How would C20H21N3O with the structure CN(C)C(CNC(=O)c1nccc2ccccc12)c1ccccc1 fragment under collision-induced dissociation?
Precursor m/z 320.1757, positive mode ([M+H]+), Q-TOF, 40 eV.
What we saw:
103.0548 = 3; 128.0504 = 100; 146.0610 = 6; 156.0452 = 3; 184.0638 = 3; 257.1078 = 7
CCS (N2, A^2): 179.3
